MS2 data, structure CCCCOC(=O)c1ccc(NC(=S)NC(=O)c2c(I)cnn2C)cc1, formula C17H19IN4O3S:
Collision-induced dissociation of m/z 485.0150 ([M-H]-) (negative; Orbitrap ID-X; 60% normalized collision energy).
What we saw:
high [>30%]: [41.9980 [CNO-]]
mid [5-30%]: [57.9751 [CNS-] 126.9043 [I-] 135.0317 161.0351 179.9306 217.0973]
low [<5%]: [206.9410 [C4H4IN2-]]
